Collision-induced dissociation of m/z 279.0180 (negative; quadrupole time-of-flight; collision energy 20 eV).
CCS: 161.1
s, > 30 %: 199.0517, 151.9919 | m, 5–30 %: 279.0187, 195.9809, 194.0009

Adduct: [M-H]-. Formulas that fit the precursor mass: C12H9ClN2O4 (+0.7 ppm), C12H15Cl2FS (-1.0 ppm), C11H9N2O5P (+1.3 ppm), C13H10ClFN2S (+5.5 ppm), C10H6ClFN6O (-8.2 ppm); 58 CHNOPSFCl formulas within 10 ppm. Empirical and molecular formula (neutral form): C12H9ClN2O4. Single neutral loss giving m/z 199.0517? CHClO2. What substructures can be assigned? carboxylic acid; amide; benzene ring; aryl chloride. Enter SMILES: Cc1cc(C(=O)Nc2ccc(Cl)c(C(=O)O)c2)on1. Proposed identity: 2-chloro-5-(3-methyl-1,2-oxazole-5-amido)benzoic acid.
